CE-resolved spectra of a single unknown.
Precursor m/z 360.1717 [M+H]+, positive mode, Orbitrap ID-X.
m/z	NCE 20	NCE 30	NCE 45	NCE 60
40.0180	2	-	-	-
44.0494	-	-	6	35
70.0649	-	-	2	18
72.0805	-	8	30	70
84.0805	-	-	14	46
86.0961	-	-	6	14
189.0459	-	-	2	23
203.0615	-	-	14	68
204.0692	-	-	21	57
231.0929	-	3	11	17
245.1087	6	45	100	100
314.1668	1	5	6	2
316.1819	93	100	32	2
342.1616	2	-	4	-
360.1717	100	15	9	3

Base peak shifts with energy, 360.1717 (C19H23FN3O3+) first, then 245.1087 (C14H14FN2O+) at the top of the ramp.
{"formula": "C19H22FN3O3", "class": "Quinoline carboxylic acids", "smiles": "CCN1CCN(c2cc3c(cc2F)c(=O)c(C(=O)O)cn3C2CC2)CC1", "name": "Enrofloxacin"}
